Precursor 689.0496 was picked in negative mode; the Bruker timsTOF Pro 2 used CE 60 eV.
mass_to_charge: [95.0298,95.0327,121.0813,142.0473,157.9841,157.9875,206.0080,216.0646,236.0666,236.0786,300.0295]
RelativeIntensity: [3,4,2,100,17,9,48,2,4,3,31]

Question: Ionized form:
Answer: [2M-H]-
Question: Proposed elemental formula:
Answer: C14H10F3NO4S
Question: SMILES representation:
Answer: CN(c1ccc(F)c(F)c1)S(=O)(=O)c1ccc(F)c(C(=O)O)c1
